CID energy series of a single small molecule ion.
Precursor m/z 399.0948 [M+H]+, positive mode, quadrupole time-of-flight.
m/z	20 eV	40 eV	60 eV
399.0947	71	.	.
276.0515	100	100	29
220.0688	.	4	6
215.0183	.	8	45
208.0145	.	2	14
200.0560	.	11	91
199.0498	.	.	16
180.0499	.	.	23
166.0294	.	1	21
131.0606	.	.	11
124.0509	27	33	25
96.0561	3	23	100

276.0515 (C11H10ClF3N3+) is most intense at low collision energy but is overtaken by 96.0561 (C4H6N3+) at high collision energy.
1. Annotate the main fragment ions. 276.0515 C11H10ClF3N3+; 200.0560 C9H6N5O+; 124.0509 C5H6N3O+; 96.0561 C4H6N3+
2. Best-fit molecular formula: C16H14ClF3N6O
3. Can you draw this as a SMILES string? Cc1cc(NC(=O)CCc2nnc[nH]2)n(-c2cc(C(F)(F)F)ccc2Cl)n1
4. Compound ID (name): N-{1-[2-chloro-5-(trifluoromethyl)phenyl]-3-methyl-1H-pyrazol-5-yl}-3-(4H-1,2,4-triazol-3-yl)propanamide
